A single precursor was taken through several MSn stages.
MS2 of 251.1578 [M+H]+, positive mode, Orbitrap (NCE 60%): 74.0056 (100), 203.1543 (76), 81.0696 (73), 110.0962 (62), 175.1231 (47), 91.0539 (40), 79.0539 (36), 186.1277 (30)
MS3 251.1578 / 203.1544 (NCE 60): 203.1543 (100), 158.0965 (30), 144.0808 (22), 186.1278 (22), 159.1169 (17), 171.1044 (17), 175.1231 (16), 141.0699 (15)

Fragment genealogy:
C14H23N2S+, minus CH4S gives C13H19N2+
FORMULA: C14H22N2S
SMILES: C1CCCCC12N=C(SC)NC1=C2CCCC1
